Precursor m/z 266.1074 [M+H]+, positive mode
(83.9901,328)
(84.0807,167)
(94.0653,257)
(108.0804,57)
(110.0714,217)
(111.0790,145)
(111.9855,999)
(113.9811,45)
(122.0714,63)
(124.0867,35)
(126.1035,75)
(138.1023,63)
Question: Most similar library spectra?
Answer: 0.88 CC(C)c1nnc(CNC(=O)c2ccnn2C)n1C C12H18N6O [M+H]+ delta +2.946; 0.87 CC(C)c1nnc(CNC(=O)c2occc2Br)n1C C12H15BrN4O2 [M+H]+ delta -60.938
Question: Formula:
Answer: C11H15N5OS
Question: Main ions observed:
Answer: 126.1035 C6H12N3+, 122.0714 C6H8N3+, 111.9855 C4H2NOS+, 110.0714 C5H8N3+, 83.9901 C3H2NS+
Question: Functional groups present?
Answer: amide; thiazole
Question: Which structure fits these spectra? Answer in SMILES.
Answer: CC(C)c1nnc(CNC(=O)c2cscn2)n1C
Question: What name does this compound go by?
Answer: N-{[4-methyl-5-(propan-2-yl)-4H-1,2,4-triazol-3-yl]methyl}-1,3-thiazole-4-carboxamide
Question: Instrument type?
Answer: Bruker timsTOF Pro 2
Question: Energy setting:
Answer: 60 eV
Question: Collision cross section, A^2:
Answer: 160.2
